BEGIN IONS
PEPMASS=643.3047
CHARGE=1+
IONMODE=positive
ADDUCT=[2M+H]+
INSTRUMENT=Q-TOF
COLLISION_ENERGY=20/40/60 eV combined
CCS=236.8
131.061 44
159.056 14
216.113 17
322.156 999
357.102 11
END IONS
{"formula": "C19H19N3O2", "fragments": "322.156 C19H20N3O2+; 131.061 C8H7N2+", "groups": "amide, benzene ring, pyridine", "smiles": "c1cnc2[nH]cc(CC(=O)N3Cc4ccccc4OCC3C)c2c1"}
